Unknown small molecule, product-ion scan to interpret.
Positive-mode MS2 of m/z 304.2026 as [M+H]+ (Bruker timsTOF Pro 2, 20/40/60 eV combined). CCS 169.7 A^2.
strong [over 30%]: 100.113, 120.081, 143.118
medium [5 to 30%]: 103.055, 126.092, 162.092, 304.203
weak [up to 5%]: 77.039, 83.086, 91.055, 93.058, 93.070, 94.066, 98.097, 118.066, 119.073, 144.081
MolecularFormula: C17H25N3O2
Identify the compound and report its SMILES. CC(=O)Nc1cccc(C(C)NC(=O)N2CCCCCC2)c1
